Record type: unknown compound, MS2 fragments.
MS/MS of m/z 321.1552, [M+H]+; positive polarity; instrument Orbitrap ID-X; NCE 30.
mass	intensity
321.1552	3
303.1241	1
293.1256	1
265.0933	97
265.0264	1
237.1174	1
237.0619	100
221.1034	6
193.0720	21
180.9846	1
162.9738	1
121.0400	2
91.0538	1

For [M+H]+ the neutral molecule weighs 321.1552 - 1.0073 = 320.1479.
With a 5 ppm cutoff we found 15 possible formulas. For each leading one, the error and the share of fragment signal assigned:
C15H28O3S2 -0.2 ppm, 97%
C11H24F3N2O3P +0.8 ppm, 97%
C13H22F2N4OS -1.0 ppm, 87%
C9H21N8O3P +1.6 ppm, 89%
C15H20N4O4 -1.7 ppm, 99%
Candidates C15H20N4O4 and C15H28O3S2 explain the spectrum equally; C15H20N4O4 is correct (-1.7 ppm, RDBE 8).
Product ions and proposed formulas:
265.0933 C11H13N4O4+, loss of butene (C4H8)
237.0619 C9H9N4O4+, loss of C6H12
221.1034 C10H13N4O2+, loss of C5H8O2 (Boc group as isobutene + CO2)
193.0720 C8H9N4O2+, loss of C7H12O2
Substructure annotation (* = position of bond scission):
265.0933 *OC(=O)NCc1nc(-c2ccc(OCC)nc2)no1
237.0619 *OC(=O)NCc1nc(-c2ccc(O*)nc2)no1
221.1034 *NCc1nc(-c2ccc(OCC)nc2)no1
193.0720 *NCc1nc(-c2ccc(O*)nc2)no1
The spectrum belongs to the C15H20N4O4 compound n1oc(CNC(=O)OC(C)(C)C)nc1-c1ccc(OCC)nc1.
